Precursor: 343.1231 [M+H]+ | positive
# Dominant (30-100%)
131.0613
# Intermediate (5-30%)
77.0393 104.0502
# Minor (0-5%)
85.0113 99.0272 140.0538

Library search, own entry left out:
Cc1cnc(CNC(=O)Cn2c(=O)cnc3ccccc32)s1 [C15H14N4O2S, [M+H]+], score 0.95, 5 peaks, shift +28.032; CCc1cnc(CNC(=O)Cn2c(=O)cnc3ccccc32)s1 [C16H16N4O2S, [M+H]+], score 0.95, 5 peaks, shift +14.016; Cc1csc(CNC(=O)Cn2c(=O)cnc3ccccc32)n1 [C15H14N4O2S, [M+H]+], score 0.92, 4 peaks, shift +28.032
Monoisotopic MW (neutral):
342.1150
Proposed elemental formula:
C17H18N4O2S
Exercise: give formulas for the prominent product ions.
131.0613 C8H7N2+; 77.0393 C6H5+
Anything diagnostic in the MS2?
77.0393 = phenyl
Tentative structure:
CC(C)c1csc(CNC(=O)Cn2c(=O)cnc3ccccc32)n1
Q: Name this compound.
2-(2-oxo-1,2-dihydroquinoxalin-1-yl)-N-{[4-(propan-2-yl)-1,3-thiazol-2-yl]methyl}acetamide
MS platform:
Bruker timsTOF Pro 2
Which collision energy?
60 eV
Collision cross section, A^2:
176.9
